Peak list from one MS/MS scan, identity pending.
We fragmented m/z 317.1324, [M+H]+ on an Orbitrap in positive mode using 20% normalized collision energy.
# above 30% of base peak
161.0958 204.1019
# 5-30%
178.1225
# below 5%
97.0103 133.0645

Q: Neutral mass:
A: 316.1245
Q: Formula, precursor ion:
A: C17H21N2O2S+
Q: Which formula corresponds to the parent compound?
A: C17H20N2O2S
Q: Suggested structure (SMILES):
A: CC(Cc1ccc2c(c1)CCO2)NC(=O)NCc1cccs1
